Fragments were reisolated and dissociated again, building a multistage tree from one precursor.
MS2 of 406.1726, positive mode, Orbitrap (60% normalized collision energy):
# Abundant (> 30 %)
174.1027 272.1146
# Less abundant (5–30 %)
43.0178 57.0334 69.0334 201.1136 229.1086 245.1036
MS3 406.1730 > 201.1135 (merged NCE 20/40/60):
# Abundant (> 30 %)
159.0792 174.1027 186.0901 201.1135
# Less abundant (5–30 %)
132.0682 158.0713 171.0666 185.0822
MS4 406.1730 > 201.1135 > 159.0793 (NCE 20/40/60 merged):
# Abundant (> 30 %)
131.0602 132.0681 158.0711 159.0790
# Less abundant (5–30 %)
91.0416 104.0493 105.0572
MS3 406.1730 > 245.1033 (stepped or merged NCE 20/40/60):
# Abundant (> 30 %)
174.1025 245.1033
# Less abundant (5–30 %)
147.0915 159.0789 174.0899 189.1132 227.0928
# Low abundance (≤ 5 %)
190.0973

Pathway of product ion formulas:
C18H24N5O6+ -(C6H11NO4)-> C12H13N4O2+
Adduct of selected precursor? [M+H]+
Give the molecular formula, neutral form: C18H23N5O6
Class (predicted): Pteridines and derivatives
Annotated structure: c1(N(C)C)cc2c(cc1C)nc1c(=O)[nH]c(=O)nc-1n2CC(O)C(O)C(O)CO
Name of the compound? Roseoflavin
Name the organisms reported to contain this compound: Streptomyces coelicolor, Streptomyces albidoflavus
